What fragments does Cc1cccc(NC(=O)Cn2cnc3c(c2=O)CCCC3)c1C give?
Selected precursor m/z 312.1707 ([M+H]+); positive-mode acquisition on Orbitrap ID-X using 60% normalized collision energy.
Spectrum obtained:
S (> 30 %): 151.0864 [C8H11N2O+]
M (5–30 %): 107.0853 [C8H11+], 134.0962 [C9H12N+], 163.0867 [C9H11N2O+]
W (≤ 5 %): 95.0600 [C5H7N2+], 96.0804, 124.0754, 135.0914 [C8H11N2+], 147.0677 [C9H9NO+]
